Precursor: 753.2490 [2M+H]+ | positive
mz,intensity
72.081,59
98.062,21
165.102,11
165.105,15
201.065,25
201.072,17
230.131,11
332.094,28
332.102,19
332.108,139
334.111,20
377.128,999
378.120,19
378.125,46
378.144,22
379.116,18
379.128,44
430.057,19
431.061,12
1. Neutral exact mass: 376.1205
2. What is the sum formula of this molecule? C17H20N4O4S
3. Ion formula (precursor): C34H41N8O8S2+
4. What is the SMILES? NC(=O)Cc1ccc(NS(=O)(=O)c2c[nH]c(C(=O)N3CCCC3)c2)cc1
5. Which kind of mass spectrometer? Bruker timsTOF Pro 2
6. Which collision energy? 40 eV
7. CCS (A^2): 259.0
